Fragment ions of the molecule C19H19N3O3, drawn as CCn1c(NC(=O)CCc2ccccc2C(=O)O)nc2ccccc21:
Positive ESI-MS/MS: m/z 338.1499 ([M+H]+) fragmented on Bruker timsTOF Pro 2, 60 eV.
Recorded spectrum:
134.0720 100 C7H8N3+
162.1035 54 C9H12N3+
103.0553 47 C8H7+
131.0502 40 C9H7O+
133.0646 36 C9H9O+
160.0515 13 C8H6N3O+
92.0504 11
77.0394 10 C6H5+
CCS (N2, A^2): 178.2
